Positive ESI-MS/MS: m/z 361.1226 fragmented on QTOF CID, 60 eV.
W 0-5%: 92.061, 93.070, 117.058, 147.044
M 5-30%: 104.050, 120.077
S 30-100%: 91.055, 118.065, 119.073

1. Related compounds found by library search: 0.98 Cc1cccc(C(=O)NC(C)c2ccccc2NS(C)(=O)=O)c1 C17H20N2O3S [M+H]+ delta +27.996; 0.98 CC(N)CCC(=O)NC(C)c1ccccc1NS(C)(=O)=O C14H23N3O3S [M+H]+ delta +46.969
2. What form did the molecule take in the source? [M+H]+
3. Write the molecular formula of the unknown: C18H20N2O4S
4. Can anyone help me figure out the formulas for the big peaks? 119.073 C8H9N+; 118.065 C8H8N+; 117.058 C8H7N+; 104.050 C7H6N+; 91.055 C7H7+
5. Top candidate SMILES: CC(NC(=O)c1ccc2c(c1)COC2)c1ccccc1NS(C)(=O)=O
